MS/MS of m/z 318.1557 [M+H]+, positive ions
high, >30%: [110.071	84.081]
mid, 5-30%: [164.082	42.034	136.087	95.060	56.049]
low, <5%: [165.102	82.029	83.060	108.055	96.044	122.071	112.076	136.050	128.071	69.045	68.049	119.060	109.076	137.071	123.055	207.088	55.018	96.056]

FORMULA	C15H19N5O3
FRAGMENTS	165.102 C9H13N2O+; 164.082 C8H10N3O+; 136.087 C7H10N3+; 110.071 C5H8N3+; 95.060 C5H7N2+; 84.081 C5H10N+; 56.049 C3H6N+; 42.034 C2H4N+
SMILES	C1CCCC2C(=O)N(C3CCN(c4cnn(C)c4)C3=O)C(=O)N12
INSTRUMENT	Orbitrap ID-X
COLLISION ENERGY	NCE 60
